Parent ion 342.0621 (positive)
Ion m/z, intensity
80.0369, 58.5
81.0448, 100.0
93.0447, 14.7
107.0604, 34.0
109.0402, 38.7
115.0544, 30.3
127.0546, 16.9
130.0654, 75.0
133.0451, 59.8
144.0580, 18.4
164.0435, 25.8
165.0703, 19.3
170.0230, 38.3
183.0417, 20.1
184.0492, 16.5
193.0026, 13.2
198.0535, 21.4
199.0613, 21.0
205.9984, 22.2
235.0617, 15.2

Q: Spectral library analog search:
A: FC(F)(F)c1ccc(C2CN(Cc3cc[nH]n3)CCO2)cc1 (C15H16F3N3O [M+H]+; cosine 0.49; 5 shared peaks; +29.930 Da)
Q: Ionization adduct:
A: [M+H]+
Q: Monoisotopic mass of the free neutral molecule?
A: 341.0543
Q: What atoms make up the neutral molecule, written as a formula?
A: C15H11ClF3N3O
Q: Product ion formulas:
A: 170.0230 C8H3F3N+; 130.0654 C9H8N+; 109.0402 C5H5N2O+; 81.0448 C4H5N2+; 80.0369 C4H4N2+
Q: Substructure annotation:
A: amide; benzene ring; trifluoromethyl; aryl chloride
Q: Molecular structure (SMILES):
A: C1CC1(NC(=O)c1ccnnc1)c1cc(C(F)(F)F)ccc1Cl
Q: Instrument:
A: Bruker timsTOF Pro 2
Q: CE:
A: 60 eV
Q: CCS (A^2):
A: 180.5
